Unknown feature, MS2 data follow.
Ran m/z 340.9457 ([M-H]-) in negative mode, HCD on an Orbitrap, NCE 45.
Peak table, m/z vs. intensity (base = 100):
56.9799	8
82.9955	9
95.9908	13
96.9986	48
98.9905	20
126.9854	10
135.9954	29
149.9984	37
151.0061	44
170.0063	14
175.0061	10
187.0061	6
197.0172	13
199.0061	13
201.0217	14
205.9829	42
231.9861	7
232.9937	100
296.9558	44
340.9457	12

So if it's [M-H]-, the molecule itself is 340.9457 + 1.0073 = 341.9530 Da.
Accurate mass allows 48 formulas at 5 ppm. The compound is C12H7ClN2O4S2 (-1.8 ppm, 10 rings plus double bonds).
So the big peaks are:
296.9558 C11H6ClN2O2S2-, loss of carbon dioxide (CO2)
151.0061 C7H4ClN2-, loss of C5H2O4S2
149.9984 C7H3ClN2-, loss of C5H3O4S2
135.9954 C7H3ClN-, loss of C5H3NO4S2
98.9905 C4H3OS-, loss of C8H3ClN2O3S
Possible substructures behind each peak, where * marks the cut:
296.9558 *c1ccc(S(=O)(=O)Nc2ccc(Cl)c(C#N)c2)s1
151.0061 *Nc1ccc(Cl)c(C#N)c1
149.9984 *Nc1ccc(Cl)c(C#N)c1
135.9954 *c1ccc(Cl)c(C#N)c1
The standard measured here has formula C12H7ClN2O4S2 and structure N#Cc1cc(NS(=O)(=O)c2ccc(C(=O)O)s2)ccc1Cl.
